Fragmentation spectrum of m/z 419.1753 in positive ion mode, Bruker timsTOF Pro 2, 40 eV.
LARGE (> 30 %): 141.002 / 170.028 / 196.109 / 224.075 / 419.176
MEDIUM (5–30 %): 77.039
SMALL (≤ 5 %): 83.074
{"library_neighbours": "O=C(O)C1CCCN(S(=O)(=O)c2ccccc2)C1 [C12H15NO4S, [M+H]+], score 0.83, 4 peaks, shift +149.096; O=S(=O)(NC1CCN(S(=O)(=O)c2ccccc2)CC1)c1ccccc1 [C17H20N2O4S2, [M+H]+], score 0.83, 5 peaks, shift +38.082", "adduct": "[M+H]+", "candidate_formulas": "C20H26N4O4S (+1.3 ppm), C18H36Cl2O4S (-7.4 ppm), C12H27FN6O7S (+8.2 ppm), C19H27FO9 (+9.8 ppm); 155 CHNOPSFCl formulas within 10 ppm", "formula": "C20H26N4O4S", "smiles": "O=c1cc(N2CCC(O)CC2)cnn1C1CCCN(S(=O)(=O)c2ccccc2)C1"}
